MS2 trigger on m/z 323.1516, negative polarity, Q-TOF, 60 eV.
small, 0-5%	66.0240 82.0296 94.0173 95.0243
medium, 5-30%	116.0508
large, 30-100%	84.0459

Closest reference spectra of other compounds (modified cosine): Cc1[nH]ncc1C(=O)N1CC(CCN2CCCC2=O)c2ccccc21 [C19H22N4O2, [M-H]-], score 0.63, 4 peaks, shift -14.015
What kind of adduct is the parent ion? [M-H]-
Neutral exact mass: 324.1586
Formula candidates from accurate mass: C10H22ClFN8O (-0.1 ppm), C18H20N4O2 (+0.8 ppm), C10H24N6O4S (+2.8 ppm), C12H25ClN4O4 (+7.5 ppm); 34 CHNOPSFCl formulas within 10 ppm
What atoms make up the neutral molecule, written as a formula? C18H20N4O2
Determine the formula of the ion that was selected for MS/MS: C18H19N4O2-
Annotate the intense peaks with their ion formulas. 116.0508 C8H6N-, 95.0243 C4H3N2O-, 84.0459 C4H6NO-, 82.0296 C4H4NO-
Structure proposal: O=C1CCCN1CCC1CN(C(=O)c2cn[nH]c2)c2ccccc21
